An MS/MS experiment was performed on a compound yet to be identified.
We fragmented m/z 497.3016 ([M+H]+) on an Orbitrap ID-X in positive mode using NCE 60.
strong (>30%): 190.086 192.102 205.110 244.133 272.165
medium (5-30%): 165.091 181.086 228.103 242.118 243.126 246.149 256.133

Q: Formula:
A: C29H40N2O5
Q: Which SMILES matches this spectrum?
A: c1c2c(cc(OC)c1OC)C1CC(CC3NCCc4cc(OC)c(OC)cc43)C(CC)C[N+]1([O-])CC2
Q: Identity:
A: challenge-213
